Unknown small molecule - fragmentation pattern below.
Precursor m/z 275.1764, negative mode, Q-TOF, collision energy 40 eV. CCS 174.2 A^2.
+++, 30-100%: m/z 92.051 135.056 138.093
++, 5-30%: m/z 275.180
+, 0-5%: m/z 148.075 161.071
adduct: [M-H]-
neutral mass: 276.1838
precursor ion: C16H23N2O2-
fragments: 138.093 C8H12NO-; 135.056 C7H7N2O-; 92.051 C6H6N-
formula: C16H24N2O2
rdbe: 6
groups: amide, alcohol, pyridine
name: N-(1-cyclohexyl-3-hydroxypropyl)-2-methylpyridine-4-carboxamide
smiles: Cc1cc(C(=O)NC(CCO)C2CCCCC2)ccn1
